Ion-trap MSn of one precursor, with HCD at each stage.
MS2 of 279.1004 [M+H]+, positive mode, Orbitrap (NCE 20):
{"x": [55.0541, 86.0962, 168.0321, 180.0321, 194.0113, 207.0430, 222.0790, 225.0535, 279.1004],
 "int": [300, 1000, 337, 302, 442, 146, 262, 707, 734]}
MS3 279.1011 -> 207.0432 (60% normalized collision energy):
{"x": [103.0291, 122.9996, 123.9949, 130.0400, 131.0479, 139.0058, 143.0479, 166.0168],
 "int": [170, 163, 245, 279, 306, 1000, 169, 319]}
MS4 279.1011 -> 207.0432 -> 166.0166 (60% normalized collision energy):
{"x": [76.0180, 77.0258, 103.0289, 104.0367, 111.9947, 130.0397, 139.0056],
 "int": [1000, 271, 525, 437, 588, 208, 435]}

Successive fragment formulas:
C13H16ClN4O+ -(C4H8O)-> C9H8ClN4+ -(C2H3N)-> C7H5ClN3+
formula: C13H15ClN4O
smiles: CN(CC1CC1)C(=O)Nc1ccc(Cl)c2cn[nH]c12
